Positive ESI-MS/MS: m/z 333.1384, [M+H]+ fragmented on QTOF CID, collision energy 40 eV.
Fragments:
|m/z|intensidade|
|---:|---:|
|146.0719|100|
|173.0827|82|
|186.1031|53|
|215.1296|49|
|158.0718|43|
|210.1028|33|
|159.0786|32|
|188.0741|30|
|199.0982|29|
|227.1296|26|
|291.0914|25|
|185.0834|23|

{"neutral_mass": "332.1307", "formula": "C16H20N4O2S", "fragments": "215.1296 C12H15N4+, 210.1028 C13H12N3+, 173.0827 C9H9N4+, 158.0718 C9H8N3+, 146.0719 C8H8N3+", "smiles": "C=CCN(Cc1nc(N)c2ccccc2n1)C1CCS(=O)(=O)C1"}
